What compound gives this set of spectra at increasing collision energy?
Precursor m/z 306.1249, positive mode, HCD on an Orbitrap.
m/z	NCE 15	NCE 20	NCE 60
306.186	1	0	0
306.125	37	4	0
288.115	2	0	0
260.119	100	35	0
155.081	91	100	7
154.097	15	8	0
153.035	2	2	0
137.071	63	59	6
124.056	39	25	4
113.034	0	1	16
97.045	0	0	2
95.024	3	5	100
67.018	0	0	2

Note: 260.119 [C14H15FN3O+] is the top peak at low CE, replaced by 95.024 [C4H3N2O+] once the energy is high.
1. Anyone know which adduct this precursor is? [M+H]+
2. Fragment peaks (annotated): 260.119 C14H15FN3O+, 154.097 C7H12N3O+, 137.071 C7H9N2O+, 124.056 C7H7FN+, 95.024 C4H3N2O+
3. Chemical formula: C15H16FN3O3
4. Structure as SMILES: CC(C)n1ccc(C(=O)NC(C(=O)O)c2ccccc2F)n1
